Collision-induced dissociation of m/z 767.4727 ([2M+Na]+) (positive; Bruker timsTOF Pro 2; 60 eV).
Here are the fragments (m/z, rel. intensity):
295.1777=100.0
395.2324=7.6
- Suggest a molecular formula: C22H32N2O3
- Structure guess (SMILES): Cc1ccccc1C1CCCN1C(=O)C1CCN(C(=O)OC(C)(C)C)CC1
